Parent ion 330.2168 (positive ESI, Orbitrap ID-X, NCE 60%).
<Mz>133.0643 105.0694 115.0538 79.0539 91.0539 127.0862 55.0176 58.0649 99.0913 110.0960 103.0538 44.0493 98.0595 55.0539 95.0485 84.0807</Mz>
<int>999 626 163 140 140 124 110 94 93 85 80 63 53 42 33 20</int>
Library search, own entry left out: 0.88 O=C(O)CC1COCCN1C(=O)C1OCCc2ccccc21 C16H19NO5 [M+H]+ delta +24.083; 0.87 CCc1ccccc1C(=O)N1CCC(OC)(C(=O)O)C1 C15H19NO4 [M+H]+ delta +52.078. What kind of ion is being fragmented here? [M+H]+. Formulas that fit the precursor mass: C19H27N3O2 (-2.4 ppm), C10H29FN7O2P (-2.8 ppm), C17H26F3N3 (+5.0 ppm); 10 CHNOPSFCl formulas within 5 ppm. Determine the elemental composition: C19H27N3O2. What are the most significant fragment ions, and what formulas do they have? 133.0643 C9H9O+, 127.0862 C6H11N2O+, 115.0538 C9H7+, 105.0694 C8H9+, 91.0539 C7H7+, 79.0539 C6H7+, 58.0649 C3H8N+, 55.0176 C3H3O+. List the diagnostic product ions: 91.0539 = benzyl/tropylium. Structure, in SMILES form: CCc1ccccc1C(=O)NC1CCN(C2CCN(C)C2=O)CC1.
